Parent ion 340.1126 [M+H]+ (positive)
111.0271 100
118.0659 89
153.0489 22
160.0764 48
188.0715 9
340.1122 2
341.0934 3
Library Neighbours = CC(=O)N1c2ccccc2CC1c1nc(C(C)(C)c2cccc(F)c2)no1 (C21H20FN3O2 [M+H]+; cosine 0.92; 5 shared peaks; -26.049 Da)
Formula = C18H17N3O2S
Precursor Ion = C18H18N3O2S+
Fragments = 160.0764 C10H10NO+; 118.0659 C8H8N+; 111.0271 C6H7S+
Smiles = CC(=O)N1c2ccccc2CC1c1nc(Cc2ccc(C)s2)no1
Instrument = Bruker timsTOF Pro 2
Collision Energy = 20 eV
Ccs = 176.7
